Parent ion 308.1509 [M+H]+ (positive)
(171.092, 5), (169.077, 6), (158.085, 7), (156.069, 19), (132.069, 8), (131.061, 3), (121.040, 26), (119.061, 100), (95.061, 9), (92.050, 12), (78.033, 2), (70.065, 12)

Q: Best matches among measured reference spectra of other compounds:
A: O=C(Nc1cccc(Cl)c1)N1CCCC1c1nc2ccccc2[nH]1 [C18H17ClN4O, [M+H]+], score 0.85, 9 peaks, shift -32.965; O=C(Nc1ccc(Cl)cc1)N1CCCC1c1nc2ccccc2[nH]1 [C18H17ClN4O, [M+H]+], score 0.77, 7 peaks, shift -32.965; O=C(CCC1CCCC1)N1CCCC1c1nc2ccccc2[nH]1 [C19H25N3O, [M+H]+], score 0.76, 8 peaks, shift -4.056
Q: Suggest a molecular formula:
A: C17H17N5O
Q: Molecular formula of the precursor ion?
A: C17H18N5O+
Q: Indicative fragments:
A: 70.065 = pyrrolinium (proline/pyrrolidine immonium)
Q: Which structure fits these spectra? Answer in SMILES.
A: O=C(Nc1ccncc1)N1CCCC1c1nc2ccccc2[nH]1
Q: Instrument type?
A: Bruker timsTOF Pro 2
Q: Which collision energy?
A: 60 eV
Q: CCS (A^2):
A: 178.0
